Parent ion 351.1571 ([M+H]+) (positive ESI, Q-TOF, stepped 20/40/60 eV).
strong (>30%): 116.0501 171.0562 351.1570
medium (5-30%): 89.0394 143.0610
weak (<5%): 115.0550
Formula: C18H18N6O2
Smiles: Cn1cc(N2CCN(C(=O)c3ccc(-c4cn[nH]c4)cc3)CC2=O)cn1
Name: 1-(1-methyl-1H-pyrazol-4-yl)-4-[4-(1H-pyrazol-4-yl)benzoyl]piperazin-2-one
